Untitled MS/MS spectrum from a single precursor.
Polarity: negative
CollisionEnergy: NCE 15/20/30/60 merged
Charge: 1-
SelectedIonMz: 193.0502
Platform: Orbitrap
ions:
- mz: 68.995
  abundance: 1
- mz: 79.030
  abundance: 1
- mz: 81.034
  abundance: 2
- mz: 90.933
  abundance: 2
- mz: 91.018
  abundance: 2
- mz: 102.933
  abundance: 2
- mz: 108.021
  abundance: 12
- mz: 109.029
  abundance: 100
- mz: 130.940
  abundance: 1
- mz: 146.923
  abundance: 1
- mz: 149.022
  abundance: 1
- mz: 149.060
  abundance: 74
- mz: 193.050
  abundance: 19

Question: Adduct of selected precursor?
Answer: [M-H]-
Question: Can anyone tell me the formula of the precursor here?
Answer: C10H9O4-
Question: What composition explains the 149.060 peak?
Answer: C9H9O2-
Question: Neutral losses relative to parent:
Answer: CO2 (carbon dioxide) to 149.060
Question: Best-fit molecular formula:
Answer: C10H10O4
Question: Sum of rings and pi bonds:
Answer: 6
Question: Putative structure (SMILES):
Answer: CC1(C(=O)O)COc2ccccc2O1
